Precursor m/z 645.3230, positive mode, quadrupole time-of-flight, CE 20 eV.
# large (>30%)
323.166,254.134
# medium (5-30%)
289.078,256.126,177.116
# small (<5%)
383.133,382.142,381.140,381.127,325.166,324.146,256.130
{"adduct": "[2M+H]+", "formula": "C14H22N6OS", "smiles": "c1(CCC)nc(NC(=O)N(C)CCn2cnnc2)sc1CC", "name": "3-(5-ethyl-4-propyl-1,3-thiazol-2-yl)-1-methyl-1-[2-(4H-1,2,4-triazol-4-yl)ethyl]urea"}
